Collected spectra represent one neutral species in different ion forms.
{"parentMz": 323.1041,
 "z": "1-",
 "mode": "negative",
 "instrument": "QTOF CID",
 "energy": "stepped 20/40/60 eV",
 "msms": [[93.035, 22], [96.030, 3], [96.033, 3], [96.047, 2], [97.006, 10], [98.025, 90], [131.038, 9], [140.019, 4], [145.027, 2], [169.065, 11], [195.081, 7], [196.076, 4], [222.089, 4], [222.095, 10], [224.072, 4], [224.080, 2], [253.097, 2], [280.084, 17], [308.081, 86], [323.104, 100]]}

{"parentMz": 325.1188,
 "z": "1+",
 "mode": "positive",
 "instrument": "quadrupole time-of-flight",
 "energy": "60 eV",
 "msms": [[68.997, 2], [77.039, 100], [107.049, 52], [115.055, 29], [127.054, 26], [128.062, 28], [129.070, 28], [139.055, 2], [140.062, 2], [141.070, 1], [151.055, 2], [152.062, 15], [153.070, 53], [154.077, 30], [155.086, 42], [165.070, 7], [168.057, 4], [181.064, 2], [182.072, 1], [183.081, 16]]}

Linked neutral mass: 324.1114 from 323.1041 as [M-H]-, 324.1115 from 325.1188 as [M+H]+
Formula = C18H16N2O4
Fragments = from the [M-H]- precursor, 308.081 C17H12N2O4-, 280.084 C16H12N2O3-, 169.065 C12H9O-, 98.025 C4H4NO2-, 93.035 C6H5O-
Smiles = c1c(C(=O)NCc2ccc(Oc3ccccc3)cc2)on(C)c1=O
